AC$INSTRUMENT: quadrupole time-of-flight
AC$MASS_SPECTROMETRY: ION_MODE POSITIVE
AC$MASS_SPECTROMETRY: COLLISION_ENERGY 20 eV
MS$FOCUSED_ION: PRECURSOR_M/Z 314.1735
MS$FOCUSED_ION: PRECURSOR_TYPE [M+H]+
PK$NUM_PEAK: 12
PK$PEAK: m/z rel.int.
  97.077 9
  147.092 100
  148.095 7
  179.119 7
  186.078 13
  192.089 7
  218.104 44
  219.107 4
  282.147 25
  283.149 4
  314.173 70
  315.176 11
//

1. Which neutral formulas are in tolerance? C15H19N7O (+3.6 ppm), C14H29ClFNOS (+6.3 ppm), C20H21F2N (+6.4 ppm), C14H23N3O5 (+7.8 ppm); 29 CHNOPSFCl formulas within 10 ppm
2. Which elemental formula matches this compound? C15H19N7O
3. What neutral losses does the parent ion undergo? CH4O (methanol) to 282.147
4. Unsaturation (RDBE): 10
5. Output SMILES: COC1CC(c2nc(C)c(C)[nH]2)N(c2ncnc3nc[nH]c23)C1
